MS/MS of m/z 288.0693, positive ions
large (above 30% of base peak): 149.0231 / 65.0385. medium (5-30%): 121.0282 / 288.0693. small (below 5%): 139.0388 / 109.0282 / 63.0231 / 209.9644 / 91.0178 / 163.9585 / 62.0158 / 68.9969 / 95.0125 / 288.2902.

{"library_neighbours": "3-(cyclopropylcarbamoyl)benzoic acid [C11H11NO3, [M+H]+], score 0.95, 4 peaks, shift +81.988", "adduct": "[M+H-H2O]+", "formula": "C15H15NO4S", "precursor_ion": "C15H14NO3S+", "smiles": "CC(O)(CNC(=O)c1ccc2c(c1)OCO2)c1cccs1", "instrument": "Orbitrap ID-X, MSn scans merged into one pseudo-MS2", "collision_energy": "merged NCE 20/30/40/60"}
